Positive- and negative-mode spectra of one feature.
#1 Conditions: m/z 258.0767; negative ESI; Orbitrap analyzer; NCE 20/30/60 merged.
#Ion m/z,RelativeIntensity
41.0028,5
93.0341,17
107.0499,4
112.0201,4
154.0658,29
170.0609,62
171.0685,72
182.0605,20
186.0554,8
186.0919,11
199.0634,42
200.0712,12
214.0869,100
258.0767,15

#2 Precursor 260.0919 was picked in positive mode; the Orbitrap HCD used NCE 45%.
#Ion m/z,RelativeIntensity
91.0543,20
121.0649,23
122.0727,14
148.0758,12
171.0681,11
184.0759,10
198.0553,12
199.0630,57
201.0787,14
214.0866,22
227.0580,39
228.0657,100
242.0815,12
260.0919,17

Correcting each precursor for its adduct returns 259.0840 from 258.0767 as [M-H]-; 259.0846 from 260.0919 as [M+H]+.
1. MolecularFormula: C14H13NO4
2. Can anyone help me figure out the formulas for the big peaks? from the [M-H]- precursor, 214.0869 C13H12NO2-; 199.0634 C12H9NO2-; 171.0685 C11H9NO-; 170.0609 C11H8NO-; 154.0658 C11H8N-
3. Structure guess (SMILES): COc1ccc(C)cc1-n1cc(C(=O)O)ccc1=O
